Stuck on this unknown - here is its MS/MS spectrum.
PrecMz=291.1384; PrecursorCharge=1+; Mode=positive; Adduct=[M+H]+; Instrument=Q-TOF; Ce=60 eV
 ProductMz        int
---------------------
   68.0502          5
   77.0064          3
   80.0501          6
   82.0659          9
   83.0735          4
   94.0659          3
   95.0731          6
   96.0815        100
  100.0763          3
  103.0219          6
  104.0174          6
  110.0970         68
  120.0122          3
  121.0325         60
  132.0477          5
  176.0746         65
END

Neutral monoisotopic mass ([M+H]+): 291.1384 - 1.0073 = 290.1311 Da
27 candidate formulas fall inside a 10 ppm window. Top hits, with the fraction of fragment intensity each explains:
C11H20FN4O2P +1.1 ppm, 75%
C10H16F2N6O2 +2.9 ppm, 76%
C12H22N2O4S +3.8 ppm, 99%
C10H19FN6OS -4.8 ppm, 81%
C13H15FN6O +6.8 ppm, 76%
Note: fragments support C12H22N2O4S best. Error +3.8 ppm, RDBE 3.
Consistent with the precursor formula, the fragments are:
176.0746 C7H14NO2S+, loss of C5H9NO2
121.0325 C4H9O2S+, loss of C8H14N2O2
110.0970 C7H12N+, loss of C5H11NO4S
104.0174 C3H6NOS+, loss of C9H17NO3
103.0219 C4H7OS+, loss of C8H16N2O3
96.0815 C6H10N+, loss of C6H13NO4S
95.0731 C6H9N+, loss of C6H14NO4S
82.0659 C5H8N+, loss of C7H15NO4S
80.0501 C5H6N+, loss of C7H17NO4S
Candidate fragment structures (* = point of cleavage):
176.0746 *CN1CCC(C)S(=O)(=O)CC1
Structure: C1CN(CC(=O)N2CCOCC2)CCS(=O)(=O)C1C (C12H22N2O4S).
Closely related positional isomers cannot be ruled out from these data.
